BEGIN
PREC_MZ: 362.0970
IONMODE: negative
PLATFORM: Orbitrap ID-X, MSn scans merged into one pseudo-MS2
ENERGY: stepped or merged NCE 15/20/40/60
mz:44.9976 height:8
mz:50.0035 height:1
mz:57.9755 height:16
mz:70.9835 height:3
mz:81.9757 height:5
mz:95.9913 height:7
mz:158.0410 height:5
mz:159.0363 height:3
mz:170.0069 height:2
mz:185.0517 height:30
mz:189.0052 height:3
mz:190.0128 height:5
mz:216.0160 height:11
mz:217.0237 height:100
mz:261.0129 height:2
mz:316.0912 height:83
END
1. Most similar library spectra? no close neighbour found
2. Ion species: [M+HCOO]-
3. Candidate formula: C16H16FN3OS
4. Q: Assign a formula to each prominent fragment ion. 316.0912 C16H15FN3OS-, 217.0237 C11H6FN2S-, 216.0160 C11H5FN2S-
5. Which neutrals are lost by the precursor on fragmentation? CH2O2 (formic acid from the adduct) to 316.0912
6. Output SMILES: CC(C)(C)NC(=O)c1csc2nc(-c3ccc(F)cc3)cn12
